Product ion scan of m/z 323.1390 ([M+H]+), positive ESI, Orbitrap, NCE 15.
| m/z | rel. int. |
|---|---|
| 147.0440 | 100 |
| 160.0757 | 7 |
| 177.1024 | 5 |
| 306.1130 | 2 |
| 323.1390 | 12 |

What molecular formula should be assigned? C19H18N2O3. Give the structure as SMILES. O=C(C=Cc1ccc(O)cc1)NCCc1c[nH]c2ccc(O)cc12. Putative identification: N-(p-Coumaroyl) Serotonin. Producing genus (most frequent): Carthamus.
